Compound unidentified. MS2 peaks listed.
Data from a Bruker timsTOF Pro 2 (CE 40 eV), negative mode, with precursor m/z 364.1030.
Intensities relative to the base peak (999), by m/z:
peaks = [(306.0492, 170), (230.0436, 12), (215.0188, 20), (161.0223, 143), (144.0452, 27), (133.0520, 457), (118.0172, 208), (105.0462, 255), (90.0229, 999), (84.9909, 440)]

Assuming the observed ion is [M-H]-, M is 364.1030 + 1.0073 = 365.1103 Da.
Formula: C16H14F3N5O2, +0.9 ppm, RDBE 11 (one of 100 candidates at 10 ppm).
Fragment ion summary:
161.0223 C7H4F3O-, loss of C9H9N5O
133.0520 C6H5N4-, loss of C10H8F3NO2
84.9909 CF3O-, loss of C15H13N5O
Result: 3-methyl-N-{1-[4-(trifluoromethoxy)phenyl]ethyl}-3H-[1,2,3]triazolo[4,5-b]pyridine-6-carboxamide | C16H14F3N5O2 | CC(NC(=O)c1cnc2c(c1)nnn2C)c1ccc(OC(F)(F)F)cc1
